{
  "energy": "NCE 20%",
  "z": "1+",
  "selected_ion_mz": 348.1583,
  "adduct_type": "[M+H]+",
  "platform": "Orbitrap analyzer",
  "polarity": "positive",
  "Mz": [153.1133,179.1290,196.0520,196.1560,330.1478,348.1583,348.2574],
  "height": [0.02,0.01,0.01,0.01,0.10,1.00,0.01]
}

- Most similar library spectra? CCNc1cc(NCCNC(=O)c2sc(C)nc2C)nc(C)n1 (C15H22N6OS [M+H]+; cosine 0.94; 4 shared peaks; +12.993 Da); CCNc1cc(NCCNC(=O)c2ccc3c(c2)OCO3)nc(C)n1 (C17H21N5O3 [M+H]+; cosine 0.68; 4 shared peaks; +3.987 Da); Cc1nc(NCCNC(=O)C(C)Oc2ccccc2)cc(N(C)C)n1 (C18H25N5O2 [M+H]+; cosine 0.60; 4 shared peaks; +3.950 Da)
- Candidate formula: C17H22ClN5O
- Which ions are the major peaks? 330.1478 C17H21ClN5+
- Substructures: amide; benzene ring; pyrimidine; aryl chloride
- Output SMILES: n1c(N(C)C)cc(C)nc1NCCNC(=O)Cc1ccc(Cl)cc1
